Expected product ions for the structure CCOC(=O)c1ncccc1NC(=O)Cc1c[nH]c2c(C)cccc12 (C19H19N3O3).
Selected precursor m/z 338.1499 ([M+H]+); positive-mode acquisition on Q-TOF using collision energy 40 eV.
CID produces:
peak_mz | 93.045 | 121.041 | 139.051 | 144.082 | 167.083
RA | 22 | 32 | 3 | 100 | 8
Collision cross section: 176.0
